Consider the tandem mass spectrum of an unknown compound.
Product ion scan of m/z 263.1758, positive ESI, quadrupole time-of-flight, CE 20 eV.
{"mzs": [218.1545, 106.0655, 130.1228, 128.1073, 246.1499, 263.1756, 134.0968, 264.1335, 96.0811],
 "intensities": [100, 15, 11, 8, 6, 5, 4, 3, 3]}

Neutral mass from [M+H]+: 263.1758 - 1.0073 = 262.1685 Da.
Of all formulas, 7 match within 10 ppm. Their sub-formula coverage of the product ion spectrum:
C15H22N2O2 +1.5 ppm, 98%
C12H23FN2O3 -2.9 ppm, 19%
C8H19FN8O +7.4 ppm, 17%
The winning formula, C15H22N2O2, shows a +1.5 ppm deviation and RDBE 6.
Assign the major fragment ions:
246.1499 C15H20NO2+, loss of ammonia (H3N)
218.1545 C14H20NO+, loss of formamide (or NH3 + CO) (CH3NO)
134.0968 C9H12N+, loss of C6H11NO2
130.1228 C7H16NO+, loss of C8H7NO
128.1073 C7H14NO+, loss of C8H9NO
106.0655 C7H8N+, loss of C8H15NO2
Suggested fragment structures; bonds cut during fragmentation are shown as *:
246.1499 *C(C(=O)N1CCCC(COC)C1)c1ccccc1
218.1545 *CC1CCCN(C(=O)C(*)c2ccccc2)C1
130.1228 *N1CCCC(COC)C1
128.1073 *N1CCCC(COC)C1
Candidate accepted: COCC1CCCN(C(=O)C(N)c2ccccc2)C1, C15H22N2O2.
